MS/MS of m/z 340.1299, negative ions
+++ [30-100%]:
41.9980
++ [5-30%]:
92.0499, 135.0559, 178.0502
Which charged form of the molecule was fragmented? [M-H]-
Enter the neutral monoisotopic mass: 341.1376
Proposed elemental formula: C18H19N3O4
Assign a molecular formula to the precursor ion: C18H18N3O4-
Top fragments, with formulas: 178.0502 C9H8NO3-, 135.0559 C7H7N2O-, 92.0499 C6H6N-, 41.9980 CNO-
Structure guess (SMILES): c1(C(=O)NCCNC(=O)c2ccc(C)nc2)ccc2c(c1)OCCO2
Instrument: Orbitrap ID-X
Energy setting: NCE 60
